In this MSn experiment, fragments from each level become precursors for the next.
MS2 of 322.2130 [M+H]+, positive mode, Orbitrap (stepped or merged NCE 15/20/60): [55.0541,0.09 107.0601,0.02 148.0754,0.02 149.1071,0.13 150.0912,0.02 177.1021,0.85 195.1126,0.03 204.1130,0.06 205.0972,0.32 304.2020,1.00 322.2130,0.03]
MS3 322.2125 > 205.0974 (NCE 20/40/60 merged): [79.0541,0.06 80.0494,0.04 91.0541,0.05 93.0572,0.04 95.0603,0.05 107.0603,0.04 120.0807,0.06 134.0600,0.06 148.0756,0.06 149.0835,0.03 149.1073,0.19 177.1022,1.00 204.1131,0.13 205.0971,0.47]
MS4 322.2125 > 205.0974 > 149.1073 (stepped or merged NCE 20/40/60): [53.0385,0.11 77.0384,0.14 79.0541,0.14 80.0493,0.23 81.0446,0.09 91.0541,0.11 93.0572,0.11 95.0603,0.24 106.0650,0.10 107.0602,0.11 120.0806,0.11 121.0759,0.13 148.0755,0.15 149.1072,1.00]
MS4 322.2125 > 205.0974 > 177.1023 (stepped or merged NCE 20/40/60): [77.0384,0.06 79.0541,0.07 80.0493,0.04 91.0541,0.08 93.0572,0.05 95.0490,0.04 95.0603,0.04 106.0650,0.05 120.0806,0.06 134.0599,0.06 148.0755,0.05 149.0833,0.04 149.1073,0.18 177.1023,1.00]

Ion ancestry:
C17H28N3O3+ -(C6H15NO)-> C11H13N2O2+ -(C2O2)-> C9H13N2+
C17H28N3O3+ -(C6H15NO)-> C11H13N2O2+ -(CO)-> C10H13N2O+
MolecularFormula: C17H27N3O3
In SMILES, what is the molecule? O=c1cc2c(nn1CC(=O)NC(CO)C(C)CC)CCCCC2
